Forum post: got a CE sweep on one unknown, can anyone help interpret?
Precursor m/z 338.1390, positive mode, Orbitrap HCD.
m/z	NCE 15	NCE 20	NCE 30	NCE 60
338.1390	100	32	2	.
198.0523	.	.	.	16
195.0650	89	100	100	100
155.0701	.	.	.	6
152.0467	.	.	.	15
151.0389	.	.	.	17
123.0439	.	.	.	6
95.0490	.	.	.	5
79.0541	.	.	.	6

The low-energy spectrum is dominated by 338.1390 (C20H20NO4+), the high-energy spectrum by 195.0650 (C10H11O4+).
1. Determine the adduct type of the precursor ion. [M+H]+
2. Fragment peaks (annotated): 195.0650 C10H11O4+; 152.0467 C8H8O3+; 151.0389 C8H7O3+
3. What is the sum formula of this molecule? C20H19NO4
4. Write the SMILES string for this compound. COc1cc(OC)c(C(=O)Nc2cccc3ccccc23)cc1OC
